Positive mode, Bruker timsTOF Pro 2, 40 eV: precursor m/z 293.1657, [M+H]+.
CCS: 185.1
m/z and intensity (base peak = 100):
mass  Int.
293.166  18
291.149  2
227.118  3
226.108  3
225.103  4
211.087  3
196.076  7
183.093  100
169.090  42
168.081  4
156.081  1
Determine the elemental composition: C19H20N2O
Key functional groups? amide; benzene ring; pyridine
Output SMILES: C1(CC(=O)NCc2ccc(-c3cccnc3)cc2)C=CCC1
